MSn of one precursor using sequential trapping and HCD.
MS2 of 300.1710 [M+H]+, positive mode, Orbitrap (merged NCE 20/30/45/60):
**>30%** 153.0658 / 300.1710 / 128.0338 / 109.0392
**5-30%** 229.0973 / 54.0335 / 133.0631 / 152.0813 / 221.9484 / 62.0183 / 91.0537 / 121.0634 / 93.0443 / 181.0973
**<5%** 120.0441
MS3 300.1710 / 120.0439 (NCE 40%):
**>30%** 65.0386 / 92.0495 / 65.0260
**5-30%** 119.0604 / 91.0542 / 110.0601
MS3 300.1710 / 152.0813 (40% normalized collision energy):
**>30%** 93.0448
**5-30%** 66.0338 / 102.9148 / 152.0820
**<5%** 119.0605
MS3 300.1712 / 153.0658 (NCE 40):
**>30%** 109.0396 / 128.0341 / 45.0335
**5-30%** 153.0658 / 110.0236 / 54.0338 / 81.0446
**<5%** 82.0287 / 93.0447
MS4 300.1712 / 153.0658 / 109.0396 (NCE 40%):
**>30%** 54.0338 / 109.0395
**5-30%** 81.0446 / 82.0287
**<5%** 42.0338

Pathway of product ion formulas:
C17H22N3O2+, minus C10H16N2O gives C7H6NO+
C17H22N3O2+, minus C10H12O gives C7H10N3O+
C17H22N3O2+, minus C10H13N gives C7H9N2O2+, minus C2H4O gives C5H5N2O+
Molecular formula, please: C17H21N3O2
Enter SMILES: CCC1CN(c2ccccc2)CCN1C(=O)c1coc(C)n1
